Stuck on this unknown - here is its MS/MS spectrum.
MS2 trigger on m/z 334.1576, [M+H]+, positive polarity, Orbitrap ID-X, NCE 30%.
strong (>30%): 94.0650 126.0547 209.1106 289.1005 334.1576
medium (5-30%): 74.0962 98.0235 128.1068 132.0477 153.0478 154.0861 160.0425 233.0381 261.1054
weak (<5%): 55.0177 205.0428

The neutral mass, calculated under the [M+H]+ assumption, is 334.1576 - 1.0073 = 333.1503 Da.
Considering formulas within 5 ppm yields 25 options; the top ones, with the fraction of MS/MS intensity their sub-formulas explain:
C15H25FNO4P -0.6 ppm, 88%
C16H25ClFNO3 -1.1 ppm, 91%
C10H20FN9OS +2.3 ppm, 64%
C17H23N3O2S -2.3 ppm, 100%
C8H25FN7O2PS -2.7 ppm, 69%
Discriminating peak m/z 160.0425: C17H23N3O2S explains as C6H10NO2S+; C16H25ClFNO3 has no candidate.
Formula C17H23N3O2S matches the most product ion signal (-2.3 ppm, 8 rings plus double bonds).
My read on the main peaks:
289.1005 C15H17N2O2S+, loss of dimethylamine or ethylamine (C2H7N)
261.1054 C14H17N2OS+, loss of C3H7NO
209.1106 C11H17N2S+, loss of C6H7NO2
160.0425 C6H10NO2S+, loss of C11H14N2
153.0478 C7H9N2S+, loss of C10H15NO2
128.1068 C7H14NO+, loss of C10H10N2OS
126.0547 C6H8NO2+, loss of C11H16N2S
94.0650 C6H8N+, loss of C11H16N2O2S
74.0962 C4H12N+, loss of C13H12N2O2S
For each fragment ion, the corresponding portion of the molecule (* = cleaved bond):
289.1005 *C(=O)CC1SC(=Nc2ccccc2)N(CCCC)C1=O
261.1054 *CC1SC(=Nc2ccccc2)N(CCCC)C1=O
209.1106 *SC(=Nc1ccccc1)N(*)CCCC
160.0425 *SC(CC(=O)NCC)C(*)=O
Formula C17H23N3O2S - structure CCCCN1C(=O)C(CC(=O)NCC)SC1=Nc1ccccc1.
